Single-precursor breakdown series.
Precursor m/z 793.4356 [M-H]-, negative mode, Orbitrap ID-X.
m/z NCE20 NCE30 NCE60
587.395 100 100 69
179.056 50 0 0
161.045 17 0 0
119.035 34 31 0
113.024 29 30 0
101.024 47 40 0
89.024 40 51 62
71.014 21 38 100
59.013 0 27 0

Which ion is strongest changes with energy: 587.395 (C35H55O7-) at the low end, 71.014 (C3H3O2-) at the high end.
Fragments: 587.395 C35H55O7-, 179.056 C6H11O6-, 161.045 C6H9O5-, 119.035 C4H7O4-, 113.024 C5H5O3-, 101.024 C4H5O3-, 89.024 C3H5O3-, 71.014 C3H3O2-
Formula: C42H66O14
Class: Terpene glycosides
Smiles: CC1CCC2(C(=O)OC3OC(CO)C(O)C(O)C3O)CCC3(C(=O)O)C(=CCC4C5(C)CCC(OC6OC(C)C(O)C(O)C6O)C(C)(C)C5CCC43C)C2C1C
Name: Quinovic acid 3-O-(6-deoxy-beta-D-glucopyranoside) 28-O-beta-D-glucopyranosyl ester
